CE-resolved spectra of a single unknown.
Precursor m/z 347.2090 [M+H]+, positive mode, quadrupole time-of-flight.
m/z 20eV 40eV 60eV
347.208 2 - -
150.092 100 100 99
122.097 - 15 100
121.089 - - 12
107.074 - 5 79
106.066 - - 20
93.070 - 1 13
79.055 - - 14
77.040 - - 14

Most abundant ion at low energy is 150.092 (C9H12NO+); at high energy it is 122.097 (C8H12N+).
Deduce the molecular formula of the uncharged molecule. C18H26N4O3
Top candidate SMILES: c1(OC)cc(C)c(CN2CCCC(O)(Cc3nc(C)no3)C2)c(C)n1
